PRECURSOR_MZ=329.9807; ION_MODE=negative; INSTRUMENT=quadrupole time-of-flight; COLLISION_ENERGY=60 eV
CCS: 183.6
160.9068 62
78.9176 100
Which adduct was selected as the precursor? [M-H]-. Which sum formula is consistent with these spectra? C12H14BrNO3S. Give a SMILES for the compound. O=C(NCC(CC1CC1)C(=O)O)c1cc(Br)cs1. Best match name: 3-[(4-bromothiophen-2-yl)formamido]-2-(cyclopropylmethyl)propanoic acid.
